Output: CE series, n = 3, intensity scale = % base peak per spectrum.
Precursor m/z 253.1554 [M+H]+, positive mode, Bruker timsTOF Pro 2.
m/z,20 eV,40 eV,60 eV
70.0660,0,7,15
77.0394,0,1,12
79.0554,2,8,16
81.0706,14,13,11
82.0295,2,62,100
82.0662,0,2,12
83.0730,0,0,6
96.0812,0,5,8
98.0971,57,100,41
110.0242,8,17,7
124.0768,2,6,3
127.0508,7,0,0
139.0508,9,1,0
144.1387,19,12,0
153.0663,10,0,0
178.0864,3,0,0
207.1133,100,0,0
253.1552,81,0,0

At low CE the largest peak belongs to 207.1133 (C11H15N2O2+); by high CE, 82.0295 (C4H4NO+) is largest.
FRAGMENTS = 207.1133 C11H15N2O2+; 153.0663 C7H9N2O2+; 144.1387 C8H18NO+; 110.0242 C5H4NO2+; 98.0971 C6H12N+; 82.0662 C5H8N+; 82.0295 C4H4NO+; 81.0706 C6H9+
FORMULA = C13H20N2O3
SMILES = CCOCC1CCCN(C(=O)Cc2ccon2)C1
